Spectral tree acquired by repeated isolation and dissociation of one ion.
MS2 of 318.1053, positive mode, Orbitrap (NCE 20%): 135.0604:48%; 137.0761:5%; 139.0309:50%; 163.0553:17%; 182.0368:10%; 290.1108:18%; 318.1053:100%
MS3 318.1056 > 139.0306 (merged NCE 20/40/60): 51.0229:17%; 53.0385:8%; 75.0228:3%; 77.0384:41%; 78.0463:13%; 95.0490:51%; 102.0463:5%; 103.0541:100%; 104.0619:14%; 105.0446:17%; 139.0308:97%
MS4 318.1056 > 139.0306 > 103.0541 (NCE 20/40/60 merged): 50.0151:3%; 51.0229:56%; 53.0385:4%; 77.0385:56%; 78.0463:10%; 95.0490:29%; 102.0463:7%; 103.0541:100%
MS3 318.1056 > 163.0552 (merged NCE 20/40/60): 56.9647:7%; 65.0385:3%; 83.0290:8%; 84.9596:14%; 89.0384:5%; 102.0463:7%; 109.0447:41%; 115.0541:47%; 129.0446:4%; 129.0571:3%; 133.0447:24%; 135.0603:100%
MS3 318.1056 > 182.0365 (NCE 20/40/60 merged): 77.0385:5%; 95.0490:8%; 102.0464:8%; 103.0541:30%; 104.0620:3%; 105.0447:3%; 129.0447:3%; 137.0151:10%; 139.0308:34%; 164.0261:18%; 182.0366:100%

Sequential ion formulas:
C18H18ClFNO+ -(C10H10FNO)-> C8H8Cl+ -(ClH)-> C8H7+
C18H18ClFNO+ -(C8H10ClN)-> C10H8FO+
C18H18ClFNO+ -(C9H9F)-> C9H9ClNO+
ADDUCT: [M+H]+
FORMULA: C18H17ClFNO
SMILES: O=C(NCCc1ccc(Cl)cc1)C1(c2ccc(F)cc2)CC1
